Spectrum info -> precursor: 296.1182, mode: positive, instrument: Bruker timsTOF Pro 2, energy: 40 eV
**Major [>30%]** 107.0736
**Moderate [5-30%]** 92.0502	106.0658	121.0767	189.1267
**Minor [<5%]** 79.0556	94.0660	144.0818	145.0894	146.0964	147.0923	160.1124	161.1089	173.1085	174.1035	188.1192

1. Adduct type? [M+H]+
2. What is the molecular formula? C12H17N5O2S
3. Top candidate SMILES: Cc1ccnc(Cn2nnc(C(C)(C)S(C)(=O)=O)n2)c1
